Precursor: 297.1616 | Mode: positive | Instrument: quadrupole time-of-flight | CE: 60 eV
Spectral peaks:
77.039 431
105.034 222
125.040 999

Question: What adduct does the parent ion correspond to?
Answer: [M+H]+
Question: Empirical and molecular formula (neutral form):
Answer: C15H21FN2O3
Question: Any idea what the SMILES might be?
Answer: CCOc1ccc(CN2CCCC(O)(C(N)=O)C2)cc1F
